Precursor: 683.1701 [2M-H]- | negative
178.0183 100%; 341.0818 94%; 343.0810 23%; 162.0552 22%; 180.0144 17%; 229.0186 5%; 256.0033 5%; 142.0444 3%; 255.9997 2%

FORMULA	C17H15ClN4O2
FRAGMENTS	178.0183 C8H5ClN3-
GROUPS	amide; phenol; nitrile; benzene ring; pyridine; piperazine; aryl chloride
SMILES	N#Cc1nc(N2CCN(C(=O)c3cccc(O)c3)CC2)ccc1Cl
INSTRUMENT	Bruker timsTOF Pro 2
COLLISION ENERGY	60 eV
CCS	259.1
